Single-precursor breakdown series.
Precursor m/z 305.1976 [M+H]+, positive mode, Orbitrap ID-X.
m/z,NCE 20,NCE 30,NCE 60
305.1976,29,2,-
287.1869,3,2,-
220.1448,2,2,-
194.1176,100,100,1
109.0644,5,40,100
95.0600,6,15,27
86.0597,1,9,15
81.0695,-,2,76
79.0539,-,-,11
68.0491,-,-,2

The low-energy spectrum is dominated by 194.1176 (C11H16NO2+), the high-energy spectrum by 109.0644 (C7H9O+).
Formula	C16H24N4O2
Smiles	Cn1cnc(CNC(=O)C2CCCCC2N2CCCC2=O)c1
